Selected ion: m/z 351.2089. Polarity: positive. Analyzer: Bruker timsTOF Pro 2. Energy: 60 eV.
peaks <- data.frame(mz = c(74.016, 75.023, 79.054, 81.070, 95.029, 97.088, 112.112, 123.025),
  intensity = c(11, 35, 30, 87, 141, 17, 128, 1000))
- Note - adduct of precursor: [M+H]+
- Formula: C19H27FN2O3
- Structure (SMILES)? CC(C)C(NC(=O)c1ccccc1F)C(=O)N(C)CC1(O)CCCC1
